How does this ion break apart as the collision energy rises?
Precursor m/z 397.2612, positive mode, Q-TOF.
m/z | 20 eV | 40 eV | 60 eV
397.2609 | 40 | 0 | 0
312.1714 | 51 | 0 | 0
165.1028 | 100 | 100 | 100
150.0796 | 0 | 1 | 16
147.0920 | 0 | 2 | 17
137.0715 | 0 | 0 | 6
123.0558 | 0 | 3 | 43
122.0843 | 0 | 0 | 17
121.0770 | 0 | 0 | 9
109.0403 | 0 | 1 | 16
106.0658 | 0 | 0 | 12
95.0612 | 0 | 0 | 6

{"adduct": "[M+H]+", "fragments": "312.1714 C18H22N3O2+; 165.1028 C9H13N2O+; 150.0796 C8H10N2O+; 147.0920 C9H11N2+; 122.0843 C7H10N2+; 109.0403 C5H5N2O+; 106.0658 C7H8N+", "formula": "C23H32N4O2", "smiles": "Cc1cccc(N(CC(=O)N2CCCCC2)C(=O)c2cn(C)nc2C(C)(C)C)c1", "name": "3-tert-butyl-1-methyl-N-(3-methylphenyl)-N-[2-oxo-2-(piperidin-1-yl)ethyl]-1H-pyrazole-4-carboxamide"}
